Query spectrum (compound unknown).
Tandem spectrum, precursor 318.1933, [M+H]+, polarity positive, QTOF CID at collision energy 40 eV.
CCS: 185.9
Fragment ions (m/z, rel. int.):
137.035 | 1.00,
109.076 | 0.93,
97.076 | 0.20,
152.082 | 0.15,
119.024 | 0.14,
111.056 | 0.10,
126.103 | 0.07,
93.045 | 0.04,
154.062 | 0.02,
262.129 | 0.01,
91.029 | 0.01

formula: C16H23N5O2
smiles: Cc1c(CNC(=O)Nc2ccc(OCC(C)C)nc2)cnn1C
name: 3-[(1,5-dimethyl-1H-pyrazol-4-yl)methyl]-1-[6-(2-methylpropoxy)pyridin-3-yl]urea
